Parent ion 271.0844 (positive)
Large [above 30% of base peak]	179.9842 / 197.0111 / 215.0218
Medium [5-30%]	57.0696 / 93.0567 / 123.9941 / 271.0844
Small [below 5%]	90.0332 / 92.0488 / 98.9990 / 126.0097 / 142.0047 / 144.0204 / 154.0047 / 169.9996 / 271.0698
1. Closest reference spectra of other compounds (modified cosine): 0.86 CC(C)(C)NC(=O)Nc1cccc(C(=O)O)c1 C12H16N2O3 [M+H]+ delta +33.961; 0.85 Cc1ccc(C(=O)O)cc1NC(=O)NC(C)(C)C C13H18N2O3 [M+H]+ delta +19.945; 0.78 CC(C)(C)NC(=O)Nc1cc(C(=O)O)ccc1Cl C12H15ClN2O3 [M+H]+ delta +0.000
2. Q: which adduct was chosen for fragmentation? [M+H]+
3. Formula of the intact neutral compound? C12H15ClN2O3
4. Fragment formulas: 215.0218 C8H8ClN2O3+; 197.0111 C8H6ClN2O2+; 179.9842 C8H3ClNO2+; 93.0567 C6H7N+; 57.0696 C4H9+
5. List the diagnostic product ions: 57.0696 = butyl cation
6. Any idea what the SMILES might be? CC(C)(C)NC(=O)Nc1ccc(Cl)c(C(=O)O)c1
7. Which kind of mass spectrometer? Orbitrap ID-X
8. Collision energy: NCE 20/30/60 merged
